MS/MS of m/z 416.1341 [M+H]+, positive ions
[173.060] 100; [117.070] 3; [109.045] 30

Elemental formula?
C22H22FNO4S
Q: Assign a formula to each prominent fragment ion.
109.045 C7H6F+
Index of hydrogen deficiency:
12
Anyone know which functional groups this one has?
amide; sulfone; benzene ring; furan; aryl fluoride
Give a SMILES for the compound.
Cc1ccc2oc(C(=O)N(Cc3cccc(F)c3)C3CCS(=O)(=O)C3)c(C)c2c1
Instrument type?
Bruker timsTOF Pro 2
Which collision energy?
40 eV
CCS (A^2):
199.4
